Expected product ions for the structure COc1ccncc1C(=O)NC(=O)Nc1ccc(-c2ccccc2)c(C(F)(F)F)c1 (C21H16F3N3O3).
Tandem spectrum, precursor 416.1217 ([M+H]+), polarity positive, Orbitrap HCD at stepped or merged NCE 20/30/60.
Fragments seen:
m/z 78.0335 [4](C5H4N+)  91.0539 [2]  108.0441 [3](C6H6NO+)  110.0598 [6](C6H8NO+)  121.0393 [45](C6H5N2O+)  140.0340 [4]  153.0655 [100](C7H9N2O2+)  179.0451 [15](C8H7N2O3+)
